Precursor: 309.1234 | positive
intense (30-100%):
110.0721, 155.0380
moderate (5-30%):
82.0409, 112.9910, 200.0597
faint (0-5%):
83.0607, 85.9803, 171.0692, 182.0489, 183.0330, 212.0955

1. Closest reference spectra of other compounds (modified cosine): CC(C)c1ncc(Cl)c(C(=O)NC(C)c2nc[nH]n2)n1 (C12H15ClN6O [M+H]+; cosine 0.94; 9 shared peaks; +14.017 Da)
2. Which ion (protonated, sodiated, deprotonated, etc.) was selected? [M+H]+
3. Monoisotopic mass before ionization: 308.1152
4. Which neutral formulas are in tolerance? C13H17ClN6O (+2.9 ppm), C8H17FN8O2S (-5.8 ppm), C12H18F2N2O5 (-7.3 ppm); 44 CHNOPSFCl formulas within 10 ppm
5. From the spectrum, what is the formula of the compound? C13H17ClN6O
6. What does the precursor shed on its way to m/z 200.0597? C5H7N3
7. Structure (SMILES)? CC(C)c1ncc(Cl)c(C(=O)NC(C)(C)c2nnc[nH]2)n1
8. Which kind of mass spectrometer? Bruker timsTOF Pro 2
9. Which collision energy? 40 eV
10. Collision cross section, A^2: 176.0
